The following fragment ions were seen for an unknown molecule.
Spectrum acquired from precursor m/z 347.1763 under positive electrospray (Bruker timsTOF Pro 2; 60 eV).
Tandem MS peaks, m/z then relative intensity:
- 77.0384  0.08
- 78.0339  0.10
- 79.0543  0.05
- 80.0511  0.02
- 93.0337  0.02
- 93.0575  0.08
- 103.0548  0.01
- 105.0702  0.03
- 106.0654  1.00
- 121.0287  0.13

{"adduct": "[M+H]+", "formula": "C22H22N2O2", "smiles": "CC(Oc1ccc(C(=O)NCCc2cccnc2)cc1)c1ccccc1", "name": "4-(1-phenylethoxy)-N-[2-(pyridin-3-yl)ethyl]benzamide"}
